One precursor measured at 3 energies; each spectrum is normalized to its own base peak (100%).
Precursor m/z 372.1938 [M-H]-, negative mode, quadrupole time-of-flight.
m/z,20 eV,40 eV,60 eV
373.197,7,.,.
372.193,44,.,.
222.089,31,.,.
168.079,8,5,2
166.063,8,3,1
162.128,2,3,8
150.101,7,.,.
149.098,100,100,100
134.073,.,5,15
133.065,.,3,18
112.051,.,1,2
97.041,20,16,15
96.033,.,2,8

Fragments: 222.089 C10H12N3O3-, 149.098 C10H13O-, 133.065 C9H9O-, 97.041 C4H5N2O-
Formula: C20H27N3O4
Smiles: Cc1cc(NC(=O)CN(C)C(=O)C(C)Oc2ccc(C(C)(C)C)cc2)no1
